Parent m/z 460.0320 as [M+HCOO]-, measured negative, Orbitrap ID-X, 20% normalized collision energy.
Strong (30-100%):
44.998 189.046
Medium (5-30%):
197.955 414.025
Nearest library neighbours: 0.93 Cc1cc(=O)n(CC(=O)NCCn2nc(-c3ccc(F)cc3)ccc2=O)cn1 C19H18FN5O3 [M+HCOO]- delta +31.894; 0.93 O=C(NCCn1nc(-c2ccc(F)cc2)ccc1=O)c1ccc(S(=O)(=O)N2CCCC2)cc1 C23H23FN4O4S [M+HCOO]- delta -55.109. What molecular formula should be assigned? C19H15BrFN3O2. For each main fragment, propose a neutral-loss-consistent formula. 414.025 C19H14BrFN3O2-; 197.955 C7H5BrNO-. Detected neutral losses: CH2O2 (formic acid from the adduct) to 414.025. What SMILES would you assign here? O=C(NCCn1nc(-c2ccc(F)cc2)ccc1=O)c1cccc(Br)c1.
